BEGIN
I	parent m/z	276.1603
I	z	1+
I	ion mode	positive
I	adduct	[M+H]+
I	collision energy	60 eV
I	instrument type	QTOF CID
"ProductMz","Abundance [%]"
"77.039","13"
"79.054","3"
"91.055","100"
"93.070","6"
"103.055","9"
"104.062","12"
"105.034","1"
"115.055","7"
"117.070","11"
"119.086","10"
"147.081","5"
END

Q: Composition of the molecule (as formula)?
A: C16H21NO3
Q: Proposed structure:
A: O=C(O)C1CCN(C(=O)c2cccc(C(C)C)c2)CC1
